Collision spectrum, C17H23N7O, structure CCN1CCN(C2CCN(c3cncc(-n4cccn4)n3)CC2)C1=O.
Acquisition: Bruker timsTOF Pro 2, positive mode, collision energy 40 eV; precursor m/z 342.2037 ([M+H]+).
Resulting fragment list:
x=228.1252 i=203
x=200.0939 i=88
x=174.0783 i=999
x=160.0877 i=51
x=153.1032 i=40
x=145.0523 i=55
x=133.0766 i=46
x=115.0874 i=33
x=106.0407 i=20
